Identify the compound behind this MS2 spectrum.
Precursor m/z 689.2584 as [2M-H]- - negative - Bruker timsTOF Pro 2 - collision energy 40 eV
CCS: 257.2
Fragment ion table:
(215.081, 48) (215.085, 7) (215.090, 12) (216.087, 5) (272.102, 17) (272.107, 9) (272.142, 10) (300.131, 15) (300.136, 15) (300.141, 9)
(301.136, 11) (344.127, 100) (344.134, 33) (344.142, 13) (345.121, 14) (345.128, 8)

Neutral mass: 345.1325
Annotate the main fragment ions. 344.127 C17H18N3O5-, 300.136 C16H18N3O3-, 272.142 C15H18N3O2-, 215.081 C12H11N2O2-
Which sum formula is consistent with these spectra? C17H19N3O5
Functional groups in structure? carboxylic acid, amide, benzene ring
Write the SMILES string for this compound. CC(=O)NCCN(C(=O)c1ccc(-c2cnco2)cc1)C(C)C(=O)O
Which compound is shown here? 2-[N-(2-acetamidoethyl)-1-[4-(1,3-oxazol-5-yl)phenyl]formamido]propanoic acid
